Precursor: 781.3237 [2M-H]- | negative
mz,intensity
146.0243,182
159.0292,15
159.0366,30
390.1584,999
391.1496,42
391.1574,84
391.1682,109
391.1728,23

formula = C21H21N5O3
smiles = N1(C(C(=O)Nc2cnc3c(c2)c(C)nn3C)C(C)C)C(=O)c2ccccc2C1=O
instrument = Bruker timsTOF Pro 2
collision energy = 20/40/60 eV combined
ccs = 262.2
